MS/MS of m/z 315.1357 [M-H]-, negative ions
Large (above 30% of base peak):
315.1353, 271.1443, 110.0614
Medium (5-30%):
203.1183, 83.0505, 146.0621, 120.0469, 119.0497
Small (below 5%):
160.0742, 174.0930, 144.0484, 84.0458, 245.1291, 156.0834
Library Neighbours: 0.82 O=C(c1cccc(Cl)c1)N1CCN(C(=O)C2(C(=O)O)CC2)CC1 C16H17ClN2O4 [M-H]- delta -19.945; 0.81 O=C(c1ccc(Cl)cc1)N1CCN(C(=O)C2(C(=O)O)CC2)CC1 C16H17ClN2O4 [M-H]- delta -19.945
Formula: C17H20N2O4
Fragments: 271.1443 C16H19N2O2-, 203.1183 C12H15N2O-, 110.0614 C6H8NO-
Neutral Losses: CO2 (carbon dioxide) to 271.1443
Smiles: O=C(O)c1cccc(C(=O)N2CCCN(C(=O)C3CC3)CC2)c1
Name: 3-(4-cyclopropanecarbonyl-1,4-diazepane-1-carbonyl)benzoic acid
Instrument: Bruker timsTOF Pro 2
Collision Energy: stepped 20/40/60 eV
